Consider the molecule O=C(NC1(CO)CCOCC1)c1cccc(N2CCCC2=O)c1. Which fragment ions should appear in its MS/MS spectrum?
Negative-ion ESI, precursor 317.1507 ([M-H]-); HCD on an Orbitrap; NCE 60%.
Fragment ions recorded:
big peaks [above 30% of base peak] | 41.998 [CNO-]; 160.076 [C10H10NO-]
mid-size peaks [5-30%] | 84.045 [C4H6NO-]; 202.086 [C12H12NO2-]
small peaks [below 5%] | 98.061 [C5H8NO-]; 184.077 [C12H10NO-]; 203.082 [C11H11N2O2-]; 83.050 [C5H7O-]; 271.145 [C16H19N2O2-]; 41.003 [C2HO-]
